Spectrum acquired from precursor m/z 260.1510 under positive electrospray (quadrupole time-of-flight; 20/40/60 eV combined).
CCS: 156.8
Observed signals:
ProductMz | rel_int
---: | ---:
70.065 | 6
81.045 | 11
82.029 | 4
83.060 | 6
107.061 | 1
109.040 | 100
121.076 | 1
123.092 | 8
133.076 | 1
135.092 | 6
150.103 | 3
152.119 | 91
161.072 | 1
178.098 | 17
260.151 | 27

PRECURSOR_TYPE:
[M+H]+
Formula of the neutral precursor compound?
C13H17N5O
Loss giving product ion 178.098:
C4H6N2
Write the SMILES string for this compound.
Cc1[nH]ncc1C(=O)N1CCCC(c2ccn[nH]2)C1
Name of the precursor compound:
1-(5-methyl-1H-pyrazole-4-carbonyl)-3-(1H-pyrazol-5-yl)piperidine
